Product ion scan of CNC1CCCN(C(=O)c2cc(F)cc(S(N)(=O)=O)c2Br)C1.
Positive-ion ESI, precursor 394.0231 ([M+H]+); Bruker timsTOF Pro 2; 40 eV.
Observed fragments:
215.946 = 7; 216.930 = 14; 279.908 = 100; 362.982 = 13
